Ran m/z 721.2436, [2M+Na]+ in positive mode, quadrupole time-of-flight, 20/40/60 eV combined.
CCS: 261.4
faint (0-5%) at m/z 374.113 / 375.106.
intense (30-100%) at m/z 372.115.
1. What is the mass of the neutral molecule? 349.1260
2. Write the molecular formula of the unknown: C17H20FN3O2S
3. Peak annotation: 372.115 C17H20FN3NaO2S+
